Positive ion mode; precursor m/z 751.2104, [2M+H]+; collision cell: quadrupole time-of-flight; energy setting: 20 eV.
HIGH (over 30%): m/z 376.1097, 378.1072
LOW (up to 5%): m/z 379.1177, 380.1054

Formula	C15H22ClN3O4S
